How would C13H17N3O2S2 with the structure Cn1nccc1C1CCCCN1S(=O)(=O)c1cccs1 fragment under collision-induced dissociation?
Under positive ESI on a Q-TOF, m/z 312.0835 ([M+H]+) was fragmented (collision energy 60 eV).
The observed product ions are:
mass/charge	150.103	146.958	130.963	123.093	122.073	121.077	110.007	109.077	107.062	102.968	98.991	95.061	94.066	83.061	82.996	81.046	80.050	70.996
INTENSITY	454	999	27	21	90	68	36	72	33	21	724	49	26	350	289	68	33	30
ann	C8H12N3+	C4H3O2S2+	C4H3OS2+	C7H11N2+	C6H8N3+	C7H9N2+	-	C6H9N2+	C6H7N2+	C3H3S2+	-	C5H7N2+	C6H8N+	C4H7N2+	C4H3S+	C4H5N2+	C5H6N+	-
Ion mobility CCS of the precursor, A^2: 164.7
